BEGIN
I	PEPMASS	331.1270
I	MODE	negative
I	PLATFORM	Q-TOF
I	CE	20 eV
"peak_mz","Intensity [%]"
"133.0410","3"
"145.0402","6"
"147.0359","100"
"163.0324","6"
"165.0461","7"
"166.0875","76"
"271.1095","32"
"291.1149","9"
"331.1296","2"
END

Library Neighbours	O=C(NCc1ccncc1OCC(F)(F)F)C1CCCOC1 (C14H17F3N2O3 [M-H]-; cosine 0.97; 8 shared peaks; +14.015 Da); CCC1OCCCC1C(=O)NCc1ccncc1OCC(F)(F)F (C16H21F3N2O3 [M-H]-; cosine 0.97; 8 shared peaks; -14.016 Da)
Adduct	[M-H]-
Candidate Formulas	C12H24Cl2F2N4 (-1.0 ppm), C10H20ClF3N6O (+1.1 ppm), C15H19F3N2O3 (-1.5 ppm), C10H22F2N4O4S (+3.9 ppm), C14H27Cl2FO3 (+6.5 ppm); 61 CHNOPSFCl formulas within 10 ppm
Formula	C15H19F3N2O3
Precursor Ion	C15H18F3N2O3-
Fragments	291.1149 C15H16FN2O3-, 271.1095 C15H15N2O3-, 145.0402 C8H5N2O-
Smiles	CC1OCCCC1C(=O)NCc1ccncc1OCC(F)(F)F
